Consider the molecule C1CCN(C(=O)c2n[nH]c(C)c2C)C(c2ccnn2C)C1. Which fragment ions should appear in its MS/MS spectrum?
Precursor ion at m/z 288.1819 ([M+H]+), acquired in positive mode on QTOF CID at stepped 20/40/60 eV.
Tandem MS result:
BEGIN PEAKS
83.0615	3
84.0818	8
95.0611	5
123.0562	100
149.1082	45
166.1347	7
192.1140	5
206.1297	3
288.1827	35
END PEAKS
